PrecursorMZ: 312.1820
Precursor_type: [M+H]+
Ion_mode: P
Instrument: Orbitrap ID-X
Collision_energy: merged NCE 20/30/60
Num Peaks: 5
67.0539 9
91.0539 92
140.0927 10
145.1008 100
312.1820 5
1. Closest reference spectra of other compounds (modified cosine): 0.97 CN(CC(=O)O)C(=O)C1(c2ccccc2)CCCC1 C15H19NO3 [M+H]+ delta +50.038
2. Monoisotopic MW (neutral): 311.1746
3. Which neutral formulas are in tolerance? C17H21N5O (+0.4 ppm), C17H29NS2 (+1.9 ppm), C12H21F4N5 (+4.5 ppm), C15H26N3O2P (-4.9 ppm); 10 CHNOPSFCl formulas within 5 ppm
4. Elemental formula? C17H21N5O
5. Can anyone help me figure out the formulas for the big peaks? 145.1008 C11H13+, 140.0927 C5H10N5+, 91.0539 C7H7+, 67.0539 C5H7+
6. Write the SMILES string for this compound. O=C(N1CCC(c2nn[nH]n2)C1)C1(c2ccccc2)CCCC1
